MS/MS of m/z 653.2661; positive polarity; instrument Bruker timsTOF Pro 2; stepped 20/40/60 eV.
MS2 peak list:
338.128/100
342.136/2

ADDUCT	[2M+Na]+
NEUTRAL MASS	315.1383
FORMULA	C17H18FN3O2
